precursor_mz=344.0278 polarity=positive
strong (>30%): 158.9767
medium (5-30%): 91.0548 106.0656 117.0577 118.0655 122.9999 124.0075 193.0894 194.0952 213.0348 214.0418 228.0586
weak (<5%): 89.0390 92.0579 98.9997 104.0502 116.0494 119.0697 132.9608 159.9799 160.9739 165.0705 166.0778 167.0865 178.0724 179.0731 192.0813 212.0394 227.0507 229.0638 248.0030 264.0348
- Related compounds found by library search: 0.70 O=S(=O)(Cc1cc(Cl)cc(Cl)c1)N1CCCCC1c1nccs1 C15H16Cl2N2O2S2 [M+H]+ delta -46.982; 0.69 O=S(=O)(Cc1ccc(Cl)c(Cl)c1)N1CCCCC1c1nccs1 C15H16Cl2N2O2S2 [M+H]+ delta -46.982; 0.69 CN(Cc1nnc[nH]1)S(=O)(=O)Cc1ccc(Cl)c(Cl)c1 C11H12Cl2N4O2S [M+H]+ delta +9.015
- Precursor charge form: [M+H]+
- What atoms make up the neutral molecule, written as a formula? C15H15Cl2NO2S
- In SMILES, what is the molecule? CS(=O)(=O)Cc1ccccc1NCc1cc(Cl)ccc1Cl
- MS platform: Bruker timsTOF Pro 2
- Collision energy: 60 eV
- CCS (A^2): 172.3
